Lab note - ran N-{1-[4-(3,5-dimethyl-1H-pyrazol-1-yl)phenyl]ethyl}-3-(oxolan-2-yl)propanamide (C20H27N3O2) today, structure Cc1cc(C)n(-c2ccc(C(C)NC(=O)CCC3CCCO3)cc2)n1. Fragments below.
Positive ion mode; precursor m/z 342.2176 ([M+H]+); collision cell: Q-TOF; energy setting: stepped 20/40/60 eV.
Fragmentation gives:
+++ (>30%): m/z 199.1235 [C13H15N2+]
++ (5-30%): m/z 143.0733 [C10H9N+], 159.0923 [C10H11N2+], 342.2182 [C20H28N3O2+]
+ (<5%): m/z 91.0544 [C7H7+], 127.0756 [C7H11O2+], 157.0869, 158.0951 [C11H12N+], 184.0996 [C12H12N2+]
Collision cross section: 178.2
